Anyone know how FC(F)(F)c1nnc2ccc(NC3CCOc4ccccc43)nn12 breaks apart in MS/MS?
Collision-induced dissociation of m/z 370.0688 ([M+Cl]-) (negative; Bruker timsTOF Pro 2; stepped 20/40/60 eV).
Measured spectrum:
88.0014|5
93.0325|3
111.9999|2
118.0276|5
146.0595|5 "C9H8NO-"
160.0097|5
187.0233|11 "C6H2F3N4-"
190.0391|2
210.0496|2
278.0680|3
306.0617|90
307.0605|4
334.0907|100 "C15H11F3N5O-"
